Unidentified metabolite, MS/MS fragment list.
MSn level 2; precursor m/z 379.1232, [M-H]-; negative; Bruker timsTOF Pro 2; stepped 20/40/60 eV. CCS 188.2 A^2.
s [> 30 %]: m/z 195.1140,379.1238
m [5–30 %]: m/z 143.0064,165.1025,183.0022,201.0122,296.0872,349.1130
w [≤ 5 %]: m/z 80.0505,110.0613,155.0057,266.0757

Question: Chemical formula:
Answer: C19H22ClFN2O3
Question: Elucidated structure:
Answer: O=C(NC1CC1)C1CC2OCCC2N1C(=O)CCc1ccc(Cl)c(F)c1
